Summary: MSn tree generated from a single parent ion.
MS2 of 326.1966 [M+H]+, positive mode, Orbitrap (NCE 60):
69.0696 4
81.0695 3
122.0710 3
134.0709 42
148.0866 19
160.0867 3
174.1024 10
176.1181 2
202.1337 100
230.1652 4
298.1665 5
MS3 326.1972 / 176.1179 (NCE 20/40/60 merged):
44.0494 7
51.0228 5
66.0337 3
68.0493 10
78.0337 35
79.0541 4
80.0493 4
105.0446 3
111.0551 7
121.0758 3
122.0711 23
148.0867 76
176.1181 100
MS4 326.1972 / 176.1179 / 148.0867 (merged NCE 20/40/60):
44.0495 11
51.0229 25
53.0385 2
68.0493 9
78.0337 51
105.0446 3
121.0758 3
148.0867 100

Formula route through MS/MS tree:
C18H24N5O+, minus C8H10N2O gives C10H14N3+, minus C2H4 gives C8H10N3+
Formula	C18H23N5O
Name	4-cyclobutyl-6-{4-[(pyrazin-2-yloxy)methyl]piperidin-1-yl}pyrimidine
Smiles	c1cnc(OCC2CCN(c3cc(C4CCC4)ncn3)CC2)cn1
